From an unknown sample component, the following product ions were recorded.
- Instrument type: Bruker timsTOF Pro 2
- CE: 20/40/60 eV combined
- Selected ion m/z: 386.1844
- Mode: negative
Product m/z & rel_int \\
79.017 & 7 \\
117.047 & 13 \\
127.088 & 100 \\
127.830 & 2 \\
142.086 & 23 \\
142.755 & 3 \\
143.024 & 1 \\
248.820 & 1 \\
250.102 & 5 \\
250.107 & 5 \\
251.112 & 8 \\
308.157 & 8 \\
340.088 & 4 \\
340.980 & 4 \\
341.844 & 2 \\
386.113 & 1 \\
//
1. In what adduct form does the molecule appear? [M+HCOO]-
2. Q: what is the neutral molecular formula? C18H23N5O2
3. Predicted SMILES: NC(=O)C1CCN(C(=O)NCc2cnn(Cc3ccccc3)c2)CC1
